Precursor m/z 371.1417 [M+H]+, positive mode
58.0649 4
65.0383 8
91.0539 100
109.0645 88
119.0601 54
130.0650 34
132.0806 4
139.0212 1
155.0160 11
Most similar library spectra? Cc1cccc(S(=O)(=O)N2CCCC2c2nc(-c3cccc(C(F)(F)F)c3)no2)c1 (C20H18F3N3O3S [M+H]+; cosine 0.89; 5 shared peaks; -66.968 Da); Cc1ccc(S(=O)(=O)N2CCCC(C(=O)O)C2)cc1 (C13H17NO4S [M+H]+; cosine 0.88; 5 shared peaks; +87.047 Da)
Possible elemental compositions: C13H16F6N6 (+1.0 ppm), C20H22N2O3S (-1.9 ppm), C11H22N4O10 (+2.2 ppm), C20H20ClFN4 (-4.4 ppm); 54 CHNOPSFCl formulas within 5 ppm
Formula: C20H22N2O3S
Which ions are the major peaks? 155.0160 C7H7O2S+; 132.0806 C9H10N+; 130.0650 C9H8N+; 119.0601 C7H7N2+; 91.0539 C7H7+; 58.0649 C3H8N+
How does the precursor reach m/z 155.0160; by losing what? C13H16N2O
Canonical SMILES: Cc1ccc(S(=O)(=O)N2Cc3ccccc3CC2C(=O)N2CCC2)cc1
Which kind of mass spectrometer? Orbitrap ID-X
Energy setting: NCE 60
